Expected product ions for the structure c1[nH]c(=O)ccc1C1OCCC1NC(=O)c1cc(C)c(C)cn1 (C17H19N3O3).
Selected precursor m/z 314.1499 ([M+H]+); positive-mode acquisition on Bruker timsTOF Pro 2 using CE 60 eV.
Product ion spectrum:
strong (>30%): 77.0394 [C6H5+] 79.0551 106.0655 [C7H8N+]
medium (5-30%): 80.0506 [C5H6N+] 91.0547 [C7H7+] 108.0450 [C6H6NO+] 128.0498 [C9H6N+]
weak (<5%): 116.0501 [C8H6N+] 117.0575 [C8H7N+] 118.0659 [C8H8N+] 124.0764 [C7H10NO+]
CCS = 182.8
